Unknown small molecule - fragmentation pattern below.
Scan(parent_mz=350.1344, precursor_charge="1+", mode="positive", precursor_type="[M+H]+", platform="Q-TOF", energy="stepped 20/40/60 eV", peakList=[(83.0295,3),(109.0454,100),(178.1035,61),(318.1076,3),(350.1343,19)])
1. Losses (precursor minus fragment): CH4O (methanol) to 318.1076
2. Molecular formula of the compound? C17H20FN3O2S
3. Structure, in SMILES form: COCc1csc(NC(=O)C2CCCN2Cc2ccc(F)cc2)n1
4. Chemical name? 1-[(4-fluorophenyl)methyl]-N-[4-(methoxymethyl)-1,3-thiazol-2-yl]pyrrolidine-2-carboxamide
